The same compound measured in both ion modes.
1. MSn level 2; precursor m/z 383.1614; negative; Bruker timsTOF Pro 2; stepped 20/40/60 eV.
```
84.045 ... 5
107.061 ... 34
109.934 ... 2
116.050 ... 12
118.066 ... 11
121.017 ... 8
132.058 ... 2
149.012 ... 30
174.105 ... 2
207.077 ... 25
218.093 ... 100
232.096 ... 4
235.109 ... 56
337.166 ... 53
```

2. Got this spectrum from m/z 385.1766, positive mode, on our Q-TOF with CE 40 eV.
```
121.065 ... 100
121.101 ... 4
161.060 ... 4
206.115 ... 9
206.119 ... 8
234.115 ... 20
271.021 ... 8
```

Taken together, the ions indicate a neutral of 384.1687 from 383.1614 as [M-H]-; 384.1693 from 385.1766 as [M+H]+.
What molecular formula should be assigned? C21H24N2O5. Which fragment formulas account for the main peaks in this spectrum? from the [M-H]- precursor, 235.109 C12H15N2O3-, 218.093 C13H14O3-, 207.077 C10H11N2O3-, 149.012 C7H3NO3-, 107.061 C6H7N2-. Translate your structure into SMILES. CCN(CC(=O)Nc1ccc2c(c1)OCCO2)C(=O)Cc1ccc(OC)cc1. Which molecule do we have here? N-(2,3-dihydro-1,4-benzodioxin-6-yl)-2-[N-ethyl-2-(4-methoxyphenyl)acetamido]acetamide.
